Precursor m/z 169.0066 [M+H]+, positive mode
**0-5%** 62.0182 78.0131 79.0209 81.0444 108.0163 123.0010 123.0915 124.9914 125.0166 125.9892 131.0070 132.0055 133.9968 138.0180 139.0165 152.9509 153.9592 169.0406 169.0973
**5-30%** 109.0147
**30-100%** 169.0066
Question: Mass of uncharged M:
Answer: 167.9993
Question: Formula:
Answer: C6H4N2O2S
Question: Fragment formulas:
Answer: 125.0166 C5H5N2S+
Question: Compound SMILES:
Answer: O=C(O)c1csc2nccn12
Question: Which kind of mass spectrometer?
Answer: Orbitrap ID-X
Question: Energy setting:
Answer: NCE 20
